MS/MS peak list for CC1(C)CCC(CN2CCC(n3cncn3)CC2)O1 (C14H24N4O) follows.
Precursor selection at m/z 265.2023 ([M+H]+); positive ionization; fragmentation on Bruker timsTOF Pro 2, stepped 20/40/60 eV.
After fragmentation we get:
95.086:97[C7H11+] 96.083:47[C6H10N+] 98.097:119[C6H12N+] 122.072:39[C6H8N3+] 122.097:68[C8H12N+] 154.123:72[C9H16NO+] 196.170:999[C12H22NO+] 265.203:768[C14H25N4O+]
Collision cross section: 161.2
